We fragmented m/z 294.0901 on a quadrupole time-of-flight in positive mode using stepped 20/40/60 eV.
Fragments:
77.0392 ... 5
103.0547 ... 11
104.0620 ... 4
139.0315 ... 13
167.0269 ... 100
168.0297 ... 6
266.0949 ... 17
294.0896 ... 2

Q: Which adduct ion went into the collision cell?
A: [M+H-NH3]+
Q: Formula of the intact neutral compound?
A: C15H19ClN2O3
Q: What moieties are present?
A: amide; benzene ring; morpholine; aryl chloride
Q: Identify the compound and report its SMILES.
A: Cc1cc(Cl)c(C(=O)N2CCOC(C)C2C(N)=O)cc1C
